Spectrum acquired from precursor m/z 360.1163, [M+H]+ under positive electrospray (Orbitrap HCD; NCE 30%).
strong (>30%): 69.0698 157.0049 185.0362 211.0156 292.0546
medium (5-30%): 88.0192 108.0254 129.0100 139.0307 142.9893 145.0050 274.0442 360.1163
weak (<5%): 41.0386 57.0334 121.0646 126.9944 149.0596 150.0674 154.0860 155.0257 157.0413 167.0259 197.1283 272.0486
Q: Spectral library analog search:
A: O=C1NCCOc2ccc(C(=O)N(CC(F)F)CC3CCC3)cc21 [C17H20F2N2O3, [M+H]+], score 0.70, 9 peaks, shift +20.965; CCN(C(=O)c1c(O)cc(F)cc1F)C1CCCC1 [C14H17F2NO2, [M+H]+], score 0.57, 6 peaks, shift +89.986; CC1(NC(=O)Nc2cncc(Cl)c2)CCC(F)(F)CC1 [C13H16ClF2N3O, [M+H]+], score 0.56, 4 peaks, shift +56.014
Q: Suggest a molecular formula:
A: C17H20ClF2NO3
Q: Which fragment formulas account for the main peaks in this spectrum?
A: 292.0546 C12H13ClF2NO3+; 211.0156 C10H8ClO3+; 185.0362 C9H10ClO2+; 157.0049 C7H6ClO2+; 139.0307 C8H8Cl+; 129.0100 C6H6ClO+; 108.0254 C3H4F2NO+; 69.0698 C5H9+
Q: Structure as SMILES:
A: O=C(c1cc(Cl)c2c(c1)OCCCO2)N(CC(F)F)CC1CCC1
Q: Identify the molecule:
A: 9-chloro-N-(cyclobutylmethyl)-N-(2,2-difluoroethyl)-3,4-dihydro-2H-1,5-benzodioxepine-7-carboxamide
